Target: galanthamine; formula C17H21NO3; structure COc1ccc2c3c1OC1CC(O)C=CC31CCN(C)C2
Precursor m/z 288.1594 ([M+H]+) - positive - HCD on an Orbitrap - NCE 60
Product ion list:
198.068	100	C13H10O2+
213.091	25	C14H13O2+
183.044	25	C12H7O2+
182.073	22	C13H10O+
55.018	14	C3H3O+
181.065	12	C13H9O+
170.073	9	C12H10O+
197.060	8	C13H9O2+
185.096	8	C13H13O+
169.065	8	C12H9O+
58.065	7	C3H8N+
44.050	6	C2H6N+
153.070	5	C12H9+
166.078	5	C13H10+
165.070	4	C13H9+
179.086	4	C14H11+
